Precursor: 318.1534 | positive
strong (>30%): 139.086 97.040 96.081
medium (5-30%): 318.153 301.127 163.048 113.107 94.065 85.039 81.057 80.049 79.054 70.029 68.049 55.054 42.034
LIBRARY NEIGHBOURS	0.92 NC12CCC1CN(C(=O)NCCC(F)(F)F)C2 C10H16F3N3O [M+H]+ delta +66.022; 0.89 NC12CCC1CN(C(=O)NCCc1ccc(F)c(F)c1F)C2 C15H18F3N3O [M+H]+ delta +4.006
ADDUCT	[M+H]+
CANDIDATE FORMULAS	C13H18F3N5O (-0.7 ppm), C13H26F3NS2 (+0.8 ppm), C8H24FN7OS2 (-2.1 ppm), C9H25FN5O2PS (+3.4 ppm); 17 CHNOPSFCl formulas within 5 ppm
FORMULA	C13H18F3N5O
SMILES	Cn1nc(C(F)(F)F)cc1CNC(=O)N1CC2CCC2(N)C1
INSTRUMENT	Orbitrap ID-X, MSn scans merged into one pseudo-MS2
COLLISION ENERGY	NCE 20/30/40/60 merged
